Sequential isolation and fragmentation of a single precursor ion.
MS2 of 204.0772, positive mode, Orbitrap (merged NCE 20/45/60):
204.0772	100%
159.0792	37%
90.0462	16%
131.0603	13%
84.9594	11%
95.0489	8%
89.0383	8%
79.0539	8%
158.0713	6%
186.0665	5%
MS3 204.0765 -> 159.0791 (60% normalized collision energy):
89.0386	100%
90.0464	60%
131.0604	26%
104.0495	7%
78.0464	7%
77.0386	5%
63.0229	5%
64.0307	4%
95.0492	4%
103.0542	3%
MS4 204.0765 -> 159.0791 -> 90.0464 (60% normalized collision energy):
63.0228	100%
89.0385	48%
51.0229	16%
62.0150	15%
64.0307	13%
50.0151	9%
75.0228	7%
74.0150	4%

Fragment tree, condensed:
C10H10N3O2+ -(CHO2)-> C9H9N3+ -(C2H3N3)-> C7H6+
- What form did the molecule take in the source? [M+H]+
- Top-ranked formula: C10H9N3O2
- What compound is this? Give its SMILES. O=C(O)Cc1ccc(-n2cnnc2)cc1
